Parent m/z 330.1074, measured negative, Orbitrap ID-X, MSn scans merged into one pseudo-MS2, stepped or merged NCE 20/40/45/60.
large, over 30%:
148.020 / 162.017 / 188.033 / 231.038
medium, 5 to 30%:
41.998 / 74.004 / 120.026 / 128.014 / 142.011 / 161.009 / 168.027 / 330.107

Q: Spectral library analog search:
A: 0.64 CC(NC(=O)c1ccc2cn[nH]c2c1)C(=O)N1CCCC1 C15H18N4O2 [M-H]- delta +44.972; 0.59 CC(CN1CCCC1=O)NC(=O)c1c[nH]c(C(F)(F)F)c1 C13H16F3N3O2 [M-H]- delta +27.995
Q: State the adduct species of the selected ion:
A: [M-H]-
Q: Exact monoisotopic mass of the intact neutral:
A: 331.1144
Q: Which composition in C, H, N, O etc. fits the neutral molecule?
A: C14H16F3N3O3
Q: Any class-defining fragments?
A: 41.998 = cyanate
Q: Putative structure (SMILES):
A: CC(NC(=O)c1c[nH]c(=O)c(C(F)(F)F)c1)C(=O)N1CCCC1
Q: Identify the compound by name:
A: 6-oxo-N-[(2S)-1-oxo-1-(pyrrolidin-1-yl)propan-2-yl]-5-(trifluoromethyl)-1,6-dihydropyridine-3-carboxamide
